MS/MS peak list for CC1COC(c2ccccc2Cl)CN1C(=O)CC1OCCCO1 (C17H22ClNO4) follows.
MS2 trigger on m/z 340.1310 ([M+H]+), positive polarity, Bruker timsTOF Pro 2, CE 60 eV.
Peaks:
84.045(363)
87.044(191)
91.055(493)
101.039(247)
102.046(384)
117.058(90)
118.066(279)
119.073(293)
125.016(164)
126.034(103)
127.042(145)
137.016(809)
139.031(73)
145.053(123)
154.042(333)
162.011(1000)
CCS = 170.8
